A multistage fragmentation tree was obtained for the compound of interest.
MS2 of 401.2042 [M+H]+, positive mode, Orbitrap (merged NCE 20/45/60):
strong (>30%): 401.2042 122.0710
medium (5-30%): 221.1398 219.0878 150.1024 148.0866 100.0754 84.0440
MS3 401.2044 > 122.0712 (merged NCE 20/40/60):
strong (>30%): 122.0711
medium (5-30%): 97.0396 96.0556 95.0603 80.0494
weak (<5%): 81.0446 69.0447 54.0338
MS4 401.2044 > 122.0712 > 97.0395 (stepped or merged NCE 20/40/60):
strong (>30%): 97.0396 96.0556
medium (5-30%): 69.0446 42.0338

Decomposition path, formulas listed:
C18H25N8O3+ -(C12H17N5O3)-> C6H8N3+
1. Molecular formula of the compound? C18H24N8O3
2. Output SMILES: Cn1c(=O)c2c(ncn2CC(O)CN2CCN(c3ncccn3)CC2)n(C)c1=O
